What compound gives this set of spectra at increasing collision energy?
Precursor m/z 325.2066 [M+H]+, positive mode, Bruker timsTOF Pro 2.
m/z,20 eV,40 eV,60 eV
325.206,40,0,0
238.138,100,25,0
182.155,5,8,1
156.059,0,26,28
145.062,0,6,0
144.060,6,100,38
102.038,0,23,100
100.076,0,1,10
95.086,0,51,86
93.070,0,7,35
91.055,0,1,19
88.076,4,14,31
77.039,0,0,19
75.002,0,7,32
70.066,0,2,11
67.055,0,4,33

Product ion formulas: 238.138 C12H20N3S+; 156.059 C6H10N3S+; 144.060 C5H10N3S+; 100.076 C5H10NO+; 95.086 C7H11+; 93.070 C7H9+; 91.055 C7H7+; 88.076 C4H10NO+
Anyone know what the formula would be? C16H28N4OS
SMILES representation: CC(C)c1nsc(NCC2(N3CCOCC3)CCCCC2)n1
